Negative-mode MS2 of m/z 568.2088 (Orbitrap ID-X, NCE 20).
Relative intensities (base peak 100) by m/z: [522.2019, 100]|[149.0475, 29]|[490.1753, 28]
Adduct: [M+HCOO]-
Formula: C31H29N3O5
Class: Organoheterocyclic compounds > Diazanaphthalenes > Benzodiazines
Smiles: COc1ccc(C2Nc3cccc(O)c3C(=O)N2Cc2ccccc2)cc1COc1ccc(NC(C)=O)cc1
